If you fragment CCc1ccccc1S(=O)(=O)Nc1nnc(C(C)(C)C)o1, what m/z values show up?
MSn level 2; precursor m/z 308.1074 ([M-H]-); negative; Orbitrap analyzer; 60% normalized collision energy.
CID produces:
dominant (30-100%): 103.968, 209.039. intermediate (5-30%): 40.006 [CN2-], 63.962 [O2S-], 130.053, 145.077, 169.033 [C8H9O2S-]. minor (0-5%): 178.044.
